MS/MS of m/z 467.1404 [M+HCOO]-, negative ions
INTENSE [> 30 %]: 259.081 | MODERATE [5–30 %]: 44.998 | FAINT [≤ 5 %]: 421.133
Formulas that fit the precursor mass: C15H28ClN6O2PS (+0.3 ppm), C17H26O12 (-0.5 ppm), C17H17F3N8O2 (-1.1 ppm), C14H32ClN2O6PS (+3.5 ppm); 103 CHNOPSFCl formulas within 5 ppm
MolecularFormula: C17H26O12
What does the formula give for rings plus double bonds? 5
Biosynthetic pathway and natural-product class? Terpenoids; Monoterpenoids; Iridoids monoterpenoids
Write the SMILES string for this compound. COC(=O)C1=COC(OC2OC(CO)C(O)C(O)C2O)C2C(CO)C(O)C(O)C12
Producer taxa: Nyctanthes arbor-tristis, Morinda coreia
Instrument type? Orbitrap ID-X
Energy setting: NCE 20%
